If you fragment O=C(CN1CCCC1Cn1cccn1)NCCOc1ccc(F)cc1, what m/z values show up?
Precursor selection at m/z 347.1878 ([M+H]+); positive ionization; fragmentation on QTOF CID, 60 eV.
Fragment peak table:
68.050  6 <C4H6N+>
69.070  3 <C5H9+>
79.054  2 <C6H7+>
80.049  4 <C5H6N+>
81.057  6
82.065  3 <C5H8N+>
84.081  12 <C5H10N+>
94.065  4 <C6H8N+>
96.081  100 <C6H10N+>
112.076  3 <C6H10NO+>
137.108  3 <C8H13N2+>
168.082  3 <C9H11FNO+>
CCS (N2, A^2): 181.3
